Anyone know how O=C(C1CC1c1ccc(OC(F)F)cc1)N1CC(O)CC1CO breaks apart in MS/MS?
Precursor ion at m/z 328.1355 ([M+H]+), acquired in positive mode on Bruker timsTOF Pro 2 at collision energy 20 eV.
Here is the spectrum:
Peak m/z:
328.1365 118.0867 211.0570 100.0762 310.1256 191.0507 143.0497 82.0659 161.0600 288.1235
Abundance:
1.000 0.829 0.413 0.366 0.169 0.103 0.053 0.024 0.023 0.022
annotation:
[C16H20F2NO4+] [C5H12NO2+] [C11H9F2O2+] [C5H10NO+] [C16H18F2NO3+] [C11H8FO2+] [C10H7O+] [C5H8N+] [C10H9O2+] [C16H18NO4+]
